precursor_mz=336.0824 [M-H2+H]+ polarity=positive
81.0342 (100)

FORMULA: C15H19N3O2S2
SMILES: CN(C)c1nc2sc(C(=O)N3CCOC4CCCC43)cc2s1
INSTRUMENT: Bruker timsTOF Pro 2
COLLISION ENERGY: 60 eV
CCS: 167.1
